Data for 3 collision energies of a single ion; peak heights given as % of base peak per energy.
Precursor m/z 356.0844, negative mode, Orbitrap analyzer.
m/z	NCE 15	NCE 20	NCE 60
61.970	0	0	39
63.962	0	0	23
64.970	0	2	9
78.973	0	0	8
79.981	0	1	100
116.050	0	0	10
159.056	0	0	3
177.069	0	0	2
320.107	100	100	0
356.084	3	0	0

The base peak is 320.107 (C15H18N3O3S-) when the collision energy is low and 79.981 (H2NO2S-) when it is high.
Adduct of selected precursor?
[M+Cl]-
Major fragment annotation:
320.107 C15H18N3O3S-, 79.981 H2NO2S-, 63.962 O2S-, 61.970 NOS-
Empirical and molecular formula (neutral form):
C15H19N3O3S
Structure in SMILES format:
C(=O)(c1cc2ccccc2[nH]1)N1CCCC(CS(N)(=O)=O)C1
